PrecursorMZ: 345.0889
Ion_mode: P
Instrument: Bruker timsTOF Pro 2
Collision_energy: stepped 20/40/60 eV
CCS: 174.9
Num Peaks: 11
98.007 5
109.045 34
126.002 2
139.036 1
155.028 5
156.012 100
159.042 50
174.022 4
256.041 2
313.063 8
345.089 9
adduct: [M+H]+
formula: C15H15F3N2O2S
name: 2-(methoxymethyl)-N-methyl-N-(2,2,2-trifluoro-1-phenylethyl)-1,3-thiazole-4-carboxamide
smiles: COCc1nc(C(=O)N(C)C(c2ccccc2)C(F)(F)F)cs1
